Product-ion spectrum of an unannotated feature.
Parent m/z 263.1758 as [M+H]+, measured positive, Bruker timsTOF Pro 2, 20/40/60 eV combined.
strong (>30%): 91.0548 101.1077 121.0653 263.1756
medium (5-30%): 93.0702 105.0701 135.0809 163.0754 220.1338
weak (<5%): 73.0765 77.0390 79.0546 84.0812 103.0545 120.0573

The [M+H]+ assignment implies a neutral mass of 263.1758 - 1.0073 = 262.1685 Da.
10 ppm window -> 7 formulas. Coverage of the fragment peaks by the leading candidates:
C15H22N2O2 +1.5 ppm, 100%
C10H23ClN6 +4.8 ppm, 70%
C8H19FN8O +7.4 ppm, 47%
With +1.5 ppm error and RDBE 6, C15H22N2O2 fits the fragments better than the alternatives.
Fragment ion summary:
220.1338 C13H18NO2+, loss of C2H5N
163.0754 C10H11O2+, loss of C5H12N2
135.0809 C9H11O+, loss of C6H12N2O
121.0653 C8H9O+, loss of C7H14N2O
105.0701 C8H9+, loss of C7H14N2O2
101.1077 C5H13N2+, loss of C10H10O2
93.0702 C7H9+, loss of C8H14N2O2
91.0548 C7H7+, loss of C8H16N2O2; benzyl/tropylium
77.0390 C6H5+, loss of C9H18N2O2; phenyl
Here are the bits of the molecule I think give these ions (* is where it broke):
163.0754 *C(=O)CCc1ccccc1OC
135.0809 *CCc1ccccc1OC
121.0653 *Cc1ccccc1OC
105.0701 *CCc1ccccc1*
The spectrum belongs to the C15H22N2O2 compound COc1ccccc1CCC(=O)N1CCCNCC1.
